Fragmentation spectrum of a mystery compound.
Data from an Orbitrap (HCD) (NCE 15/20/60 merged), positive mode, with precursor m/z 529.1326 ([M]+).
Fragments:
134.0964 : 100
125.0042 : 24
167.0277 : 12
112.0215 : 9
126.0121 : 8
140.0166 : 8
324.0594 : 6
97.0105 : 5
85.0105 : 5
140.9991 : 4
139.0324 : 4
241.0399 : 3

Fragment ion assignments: 167.0277 C7H7N2OS+, 134.0964 C9H12N+, 125.0042 C4H3N3S+. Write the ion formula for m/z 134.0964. C9H12N+. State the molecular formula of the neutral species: C23H25N6O5S2+. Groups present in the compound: carboxylic acid, amide, lactam, thioether, pyridine, thiazole. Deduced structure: C1(C[n+]2cccc3c2CCCC3)=C(C(=O)O)N2C(=O)C(NC(=O)C(=NOC)c3csc(N)n3)C2SC1. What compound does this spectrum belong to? Cefquinome.
